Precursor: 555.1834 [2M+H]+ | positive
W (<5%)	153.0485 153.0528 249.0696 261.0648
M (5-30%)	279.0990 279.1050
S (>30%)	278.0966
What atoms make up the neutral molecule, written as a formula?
C13H15N3O2S
Which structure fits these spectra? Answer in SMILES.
Cc1ccc(Cc2noc(C3CCC(=O)NC3)n2)s1
Which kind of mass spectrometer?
Bruker timsTOF Pro 2
Energy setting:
20 eV
CCS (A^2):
215.4
